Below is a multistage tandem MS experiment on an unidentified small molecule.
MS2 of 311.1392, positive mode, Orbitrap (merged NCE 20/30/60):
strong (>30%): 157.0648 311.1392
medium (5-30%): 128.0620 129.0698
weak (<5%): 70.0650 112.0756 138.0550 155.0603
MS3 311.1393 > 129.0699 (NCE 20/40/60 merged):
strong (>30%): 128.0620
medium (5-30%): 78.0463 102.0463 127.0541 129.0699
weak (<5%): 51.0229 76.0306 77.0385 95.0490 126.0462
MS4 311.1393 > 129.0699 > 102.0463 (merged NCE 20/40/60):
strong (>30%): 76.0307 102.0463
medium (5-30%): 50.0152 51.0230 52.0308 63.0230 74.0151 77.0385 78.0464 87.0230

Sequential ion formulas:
C18H19N2O3+ -(C8H10N2O3)-> C10H9+ -(C2H3)-> C8H6+
- Ionization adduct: [M+H]+
- So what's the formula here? C18H18N2O3
- What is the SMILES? Cc1noc(C)c1CC(=O)NCc1ccc(-c2ccoc2)cc1
